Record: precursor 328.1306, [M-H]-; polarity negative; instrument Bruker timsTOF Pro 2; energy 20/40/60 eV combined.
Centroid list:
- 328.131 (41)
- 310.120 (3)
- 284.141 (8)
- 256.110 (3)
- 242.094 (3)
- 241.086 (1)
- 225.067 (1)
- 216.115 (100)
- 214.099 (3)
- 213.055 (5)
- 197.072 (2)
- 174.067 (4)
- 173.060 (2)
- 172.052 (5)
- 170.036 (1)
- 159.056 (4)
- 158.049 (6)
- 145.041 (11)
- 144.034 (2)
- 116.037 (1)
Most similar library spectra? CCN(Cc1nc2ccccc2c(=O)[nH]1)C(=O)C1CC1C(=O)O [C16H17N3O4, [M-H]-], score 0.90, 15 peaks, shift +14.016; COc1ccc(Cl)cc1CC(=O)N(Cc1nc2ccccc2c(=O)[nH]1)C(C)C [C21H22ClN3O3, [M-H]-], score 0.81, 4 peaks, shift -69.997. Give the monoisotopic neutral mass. 329.1376. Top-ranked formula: C17H19N3O4. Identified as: 2-{[(4-oxo-3,4-dihydroquinazolin-2-yl)methyl](propan-2-yl)carbamoyl}cyclopropane-1-carboxylic acid. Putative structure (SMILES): c12ccccc1c(=O)[nH]c(CN(C(=O)C1CC1C(=O)O)C(C)C)n2.
